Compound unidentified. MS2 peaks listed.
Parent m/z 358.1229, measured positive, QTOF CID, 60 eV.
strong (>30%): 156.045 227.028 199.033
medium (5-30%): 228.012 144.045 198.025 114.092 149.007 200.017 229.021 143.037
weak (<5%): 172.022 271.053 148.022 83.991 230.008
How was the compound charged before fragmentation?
[M+H]+
Neutral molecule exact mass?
357.1147
Formula, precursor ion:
C18H20N3O3S+
Product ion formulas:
228.012 C12H6NO2S+; 227.028 C12H7N2OS+; 199.033 C11H7N2S+
Label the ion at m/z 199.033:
C11H7N2S+
What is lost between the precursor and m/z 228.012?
C6H14N2O
Suggest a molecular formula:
C18H19N3O3S
IHD?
11
Functional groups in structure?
amide, benzene ring, furan, thiazole
Proposed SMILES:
CC(C)C(=O)NCCNC(=O)c1csc(-c2cc3ccccc3o2)n1
Annotated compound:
N-(2-{[2-(1-benzofuran-2-yl)-1,3-thiazol-4-yl]formamido}ethyl)-2-methylpropanamide
